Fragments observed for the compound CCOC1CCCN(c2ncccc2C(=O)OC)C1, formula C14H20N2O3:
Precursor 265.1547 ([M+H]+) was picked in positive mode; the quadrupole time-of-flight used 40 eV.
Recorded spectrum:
                  m/z    Relative intensity
               78.034                     8
              104.049                     3
              106.029                    22
              121.040                     3
              131.061                     8
              133.040                    25
              145.040                     3
              147.055                     5
              159.056                   100
              161.068                     3
              165.066                     3
              169.076                    15
              185.071                     2
              187.087                    39
              191.082                    10
              219.113                    13
